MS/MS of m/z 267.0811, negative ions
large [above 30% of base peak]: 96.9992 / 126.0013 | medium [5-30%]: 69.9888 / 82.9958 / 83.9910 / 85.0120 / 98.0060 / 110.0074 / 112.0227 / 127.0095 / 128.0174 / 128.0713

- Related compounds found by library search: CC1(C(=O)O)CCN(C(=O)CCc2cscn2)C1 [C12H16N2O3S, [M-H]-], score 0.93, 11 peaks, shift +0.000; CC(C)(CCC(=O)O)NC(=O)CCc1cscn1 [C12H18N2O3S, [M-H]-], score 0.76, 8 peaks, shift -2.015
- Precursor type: [M-H]-
- Formulas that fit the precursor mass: C12H16N2O3S (+0.8 ppm), C7H17ClN6OS (+4.0 ppm), C9H14F2N2O5 (+4.8 ppm), C11H19Cl2FN2 (-9.5 ppm); 30 CHNOPSFCl formulas within 10 ppm
- Empirical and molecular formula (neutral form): C12H16N2O3S
- Please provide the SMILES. OC(=O)C1CCCN(C(=O)CCc2cscn2)C1
- Instrument: Bruker timsTOF Pro 2
- Which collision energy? 60 eV
- Collision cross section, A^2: 160.2
